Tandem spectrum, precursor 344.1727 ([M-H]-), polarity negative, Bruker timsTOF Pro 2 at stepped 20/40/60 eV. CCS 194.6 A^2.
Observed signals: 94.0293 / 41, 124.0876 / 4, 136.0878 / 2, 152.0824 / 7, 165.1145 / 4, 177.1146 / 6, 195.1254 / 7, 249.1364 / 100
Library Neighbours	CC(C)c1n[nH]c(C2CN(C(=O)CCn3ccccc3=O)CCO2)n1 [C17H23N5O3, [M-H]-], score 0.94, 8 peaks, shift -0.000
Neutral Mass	345.1801
Formula	C17H23N5O3
Groups	amide, pyridine, morpholine
Smiles	CCCc1n[nH]c(C2CN(C(=O)CCn3ccccc3=O)CCO2)n1
Name	1-{3-oxo-3-[2-(3-propyl-1H-1,2,4-triazol-5-yl)morpholin-4-yl]propyl}-1,2-dihydropyridin-2-one
